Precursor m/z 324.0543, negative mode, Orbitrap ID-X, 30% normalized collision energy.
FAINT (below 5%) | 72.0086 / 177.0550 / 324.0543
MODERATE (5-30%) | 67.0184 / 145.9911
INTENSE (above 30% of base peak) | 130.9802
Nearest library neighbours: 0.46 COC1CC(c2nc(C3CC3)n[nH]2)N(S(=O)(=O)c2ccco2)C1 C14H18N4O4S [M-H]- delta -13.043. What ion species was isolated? [M-H]-. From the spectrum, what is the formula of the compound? C14H15NO6S. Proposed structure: COc1cccc(CC(NS(=O)(=O)c2ccoc2)C(=O)O)c1.
